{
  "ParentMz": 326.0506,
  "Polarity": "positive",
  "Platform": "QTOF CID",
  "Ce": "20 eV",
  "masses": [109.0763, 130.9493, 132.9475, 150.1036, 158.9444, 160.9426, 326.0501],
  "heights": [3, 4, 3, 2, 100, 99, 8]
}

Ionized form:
[M+H]+
From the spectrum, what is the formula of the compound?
C13H16BrN3O2
Total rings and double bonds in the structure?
7
Chemical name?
N-[(5-bromofuran-2-yl)methyl]-2-(3,5-dimethyl-1H-pyrazol-1-yl)-N-methylacetamide
Can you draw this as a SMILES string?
Cc1cc(C)n(CC(=O)N(C)Cc2ccc(Br)o2)n1
